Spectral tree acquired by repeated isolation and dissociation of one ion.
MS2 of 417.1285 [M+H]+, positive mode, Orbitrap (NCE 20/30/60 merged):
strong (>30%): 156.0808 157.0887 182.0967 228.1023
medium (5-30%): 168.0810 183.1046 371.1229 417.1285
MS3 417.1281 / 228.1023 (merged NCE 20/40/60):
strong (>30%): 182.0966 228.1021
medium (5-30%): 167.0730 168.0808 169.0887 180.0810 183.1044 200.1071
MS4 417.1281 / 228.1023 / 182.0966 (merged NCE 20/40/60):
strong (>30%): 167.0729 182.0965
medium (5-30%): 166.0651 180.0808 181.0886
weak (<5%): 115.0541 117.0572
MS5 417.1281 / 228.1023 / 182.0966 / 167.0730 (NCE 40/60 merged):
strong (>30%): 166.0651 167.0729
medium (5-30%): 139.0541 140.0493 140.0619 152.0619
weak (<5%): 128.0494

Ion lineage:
C21H22FN2O4S+, minus C7H8FNO2S gives C14H14NO2+, minus CH2O2 gives C13H12N+, minus CH3 gives C12H9N+
formula	C21H21FN2O4S
smiles	CN(C1CCc2c(CC(=O)O)c3ccccc3n2C1)S(=O)(=O)c1ccc(F)cc1
